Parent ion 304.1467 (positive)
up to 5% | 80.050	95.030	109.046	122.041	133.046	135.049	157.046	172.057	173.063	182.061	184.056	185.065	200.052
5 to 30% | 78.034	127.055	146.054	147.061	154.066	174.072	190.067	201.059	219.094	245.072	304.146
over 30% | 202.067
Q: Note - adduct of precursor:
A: [M+H]+
Q: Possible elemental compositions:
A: C16H18FN3O2 (+3.7 ppm), C8H22FN5O4S (+5.8 ppm), C15H26ClNOS (-9.7 ppm); 29 CHNOPSFCl formulas within 10 ppm
Q: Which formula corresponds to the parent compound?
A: C16H18FN3O2
Q: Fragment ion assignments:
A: 245.072 C13H10FN2O2+; 219.094 C12H12FN2O+; 202.067 C12H9FNO+; 201.059 C12H8FNO+; 190.067 C11H9FNO+; 174.072 C11H9FN+; 172.057 C11H7FN+; 78.034 C5H4N+
Q: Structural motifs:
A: urea; benzene ring; pyridine; aryl fluoride
Q: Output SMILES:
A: CC(C)NC(=O)NCc1cccnc1Oc1cccc(F)c1
Q: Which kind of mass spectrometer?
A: Bruker timsTOF Pro 2
Q: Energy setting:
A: 20/40/60 eV combined
Q: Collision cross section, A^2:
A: 172.9
